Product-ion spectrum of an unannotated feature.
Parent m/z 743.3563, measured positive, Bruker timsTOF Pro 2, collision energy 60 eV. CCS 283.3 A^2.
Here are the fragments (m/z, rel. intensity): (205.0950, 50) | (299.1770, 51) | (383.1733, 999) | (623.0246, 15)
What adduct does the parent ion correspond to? [2M+Na]+. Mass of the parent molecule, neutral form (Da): 360.1838. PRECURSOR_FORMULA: C46H48N4NaO4+. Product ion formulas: 383.1733 C23H24N2NaO2+, 205.0950 C9H14N2NaO2+. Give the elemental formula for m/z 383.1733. C23H24N2NaO2+. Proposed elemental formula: C23H24N2O2. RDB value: 13. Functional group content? amide; lactam; benzene ring. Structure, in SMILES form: c1ccc2c(c1)C1c3ccccc3C2CC1CNC(=O)C1CCCC(=O)N1.
